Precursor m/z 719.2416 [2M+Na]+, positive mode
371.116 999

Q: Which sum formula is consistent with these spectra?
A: C16H20N4O3S
Q: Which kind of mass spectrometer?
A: Bruker timsTOF Pro 2
Q: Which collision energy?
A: 40 eV
Q: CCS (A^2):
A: 262.3
